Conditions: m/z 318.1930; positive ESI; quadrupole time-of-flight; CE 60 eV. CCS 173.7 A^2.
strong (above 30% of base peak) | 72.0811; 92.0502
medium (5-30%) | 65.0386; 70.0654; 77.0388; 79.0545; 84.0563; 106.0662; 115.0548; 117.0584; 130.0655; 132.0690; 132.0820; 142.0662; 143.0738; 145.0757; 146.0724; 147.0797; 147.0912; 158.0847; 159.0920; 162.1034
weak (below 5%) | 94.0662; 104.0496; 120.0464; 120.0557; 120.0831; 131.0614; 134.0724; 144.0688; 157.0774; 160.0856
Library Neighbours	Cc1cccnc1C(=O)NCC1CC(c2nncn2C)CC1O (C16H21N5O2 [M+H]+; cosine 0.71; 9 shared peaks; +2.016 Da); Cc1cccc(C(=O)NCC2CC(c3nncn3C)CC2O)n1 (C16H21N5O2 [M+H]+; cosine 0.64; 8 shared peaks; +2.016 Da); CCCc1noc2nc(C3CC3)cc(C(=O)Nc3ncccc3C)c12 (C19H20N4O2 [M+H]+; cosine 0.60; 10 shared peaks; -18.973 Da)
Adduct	[M+H]+
Formula	C16H23N5O2
Fragments	162.1034 C9H12N3+; 159.0920 C10H11N2+; 143.0738 C10H9N+; 77.0388 C6H5+; 72.0811 C4H10N+
Diagnostic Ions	77.0388 = phenyl
Smiles	CNC(=O)NCC(=O)Nc1ccc2ccn(CCN(C)C)c2c1
Name	N-{1-[2-(dimethylamino)ethyl]-1H-indol-6-yl}-2-[(methylcarbamoyl)amino]acetamide
